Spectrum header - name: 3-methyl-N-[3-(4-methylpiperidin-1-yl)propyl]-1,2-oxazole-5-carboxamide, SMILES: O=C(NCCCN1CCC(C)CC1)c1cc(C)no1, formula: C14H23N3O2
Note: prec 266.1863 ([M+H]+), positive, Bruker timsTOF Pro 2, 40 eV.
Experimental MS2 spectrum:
strong (>30%): 82.028 [C4H4NO+] 110.024 [C5H4NO2+] 139.051 [C6H7N2O2+]
medium (5-30%): 100.112 [C6H14N+] 112.112 [C7H14N+] 167.082 [C8H11N2O2+]
